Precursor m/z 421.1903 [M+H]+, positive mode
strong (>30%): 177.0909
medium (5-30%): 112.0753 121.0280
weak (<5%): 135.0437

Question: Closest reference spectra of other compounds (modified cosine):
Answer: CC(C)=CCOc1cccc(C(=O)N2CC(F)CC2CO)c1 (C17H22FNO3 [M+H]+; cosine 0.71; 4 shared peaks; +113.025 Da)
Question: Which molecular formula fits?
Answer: C20H28N4O4S
Question: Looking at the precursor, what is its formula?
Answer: C20H29N4O4S+
Question: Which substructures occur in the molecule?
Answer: amide; sulfonamide; benzene ring; imidazole
Question: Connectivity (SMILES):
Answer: CCCCOc1ccc(C(=O)N2CCCN(S(=O)(=O)c3cn(C)cn3)CC2)cc1
Question: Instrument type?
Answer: Orbitrap ID-X
Question: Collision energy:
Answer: NCE 30
